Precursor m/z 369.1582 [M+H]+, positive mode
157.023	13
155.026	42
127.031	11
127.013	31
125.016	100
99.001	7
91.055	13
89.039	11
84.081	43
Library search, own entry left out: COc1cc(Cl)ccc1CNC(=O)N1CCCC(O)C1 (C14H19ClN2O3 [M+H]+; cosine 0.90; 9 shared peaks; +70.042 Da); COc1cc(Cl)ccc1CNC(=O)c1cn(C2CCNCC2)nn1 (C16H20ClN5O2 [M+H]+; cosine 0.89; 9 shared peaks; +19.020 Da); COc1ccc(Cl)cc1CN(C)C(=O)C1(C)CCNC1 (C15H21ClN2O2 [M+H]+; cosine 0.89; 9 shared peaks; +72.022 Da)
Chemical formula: C18H25ClN2O4
Which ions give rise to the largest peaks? 155.026 C8H8ClO+; 125.016 C7H6Cl+; 84.081 C5H10N+
Inferred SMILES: CCN(CC(=O)O)C1CCN(C(=O)Cc2cc(Cl)ccc2OC)CC1
Which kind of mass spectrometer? Bruker timsTOF Pro 2
CE: 60 eV
CCS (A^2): 181.7
